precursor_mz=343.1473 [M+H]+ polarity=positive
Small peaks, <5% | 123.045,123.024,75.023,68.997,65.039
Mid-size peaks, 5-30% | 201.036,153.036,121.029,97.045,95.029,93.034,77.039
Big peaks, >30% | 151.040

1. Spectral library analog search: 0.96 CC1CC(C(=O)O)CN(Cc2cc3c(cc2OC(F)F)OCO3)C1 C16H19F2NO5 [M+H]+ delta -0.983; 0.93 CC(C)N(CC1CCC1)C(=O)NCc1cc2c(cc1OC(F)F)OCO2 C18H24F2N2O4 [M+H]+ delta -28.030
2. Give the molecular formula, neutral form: C16H20F2N2O4
3. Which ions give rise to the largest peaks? 121.029 C7H5O2+, 93.034 C6H5O+, 77.039 C6H5+
4. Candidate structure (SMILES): O=C(NCc1cc2c(cc1OC(F)F)OCO2)NC1CCCCC1
5. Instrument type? Bruker timsTOF Pro 2
6. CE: 60 eV
7. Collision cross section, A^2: 178.9
